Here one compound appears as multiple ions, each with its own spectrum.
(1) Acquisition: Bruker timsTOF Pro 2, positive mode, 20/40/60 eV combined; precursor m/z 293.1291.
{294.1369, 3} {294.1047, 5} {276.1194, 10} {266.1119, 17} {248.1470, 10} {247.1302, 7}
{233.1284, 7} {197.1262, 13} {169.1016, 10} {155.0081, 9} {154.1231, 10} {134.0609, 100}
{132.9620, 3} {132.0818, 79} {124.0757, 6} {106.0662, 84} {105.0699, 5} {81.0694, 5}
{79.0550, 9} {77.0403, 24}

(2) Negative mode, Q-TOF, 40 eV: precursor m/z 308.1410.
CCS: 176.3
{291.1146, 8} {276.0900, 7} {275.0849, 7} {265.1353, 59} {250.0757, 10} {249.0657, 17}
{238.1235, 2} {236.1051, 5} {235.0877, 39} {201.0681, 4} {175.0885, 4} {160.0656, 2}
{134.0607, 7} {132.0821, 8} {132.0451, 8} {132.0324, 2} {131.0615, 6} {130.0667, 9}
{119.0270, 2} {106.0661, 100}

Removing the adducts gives 309.1484 from 293.1291 as [M+H-NH3]+; 309.1483 from 308.1410 as [M-H]-.
1. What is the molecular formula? C18H19N3O2
2. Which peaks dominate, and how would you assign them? from the [M+H-NH3]+ precursor, 134.0609 C8H8NO+, 132.0818 C9H10N+, 106.0662 C7H8N+, 79.0550 C6H7+, 77.0403 C6H5+
3. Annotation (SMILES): NC(=O)C1c2ccccc2CCN1C(=O)c1cc[nH]c1C1CC1
